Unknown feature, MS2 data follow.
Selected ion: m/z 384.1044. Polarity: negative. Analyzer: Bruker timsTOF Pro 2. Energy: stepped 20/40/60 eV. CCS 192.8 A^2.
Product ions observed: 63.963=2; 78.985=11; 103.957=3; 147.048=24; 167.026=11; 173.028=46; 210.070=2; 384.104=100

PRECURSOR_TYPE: [M-H]-. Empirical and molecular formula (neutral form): C18H24ClNO4S. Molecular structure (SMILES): CC1C(c2cccc(Cl)c2)OCCN1C(=O)CS(=O)(=O)C1CCCC1.
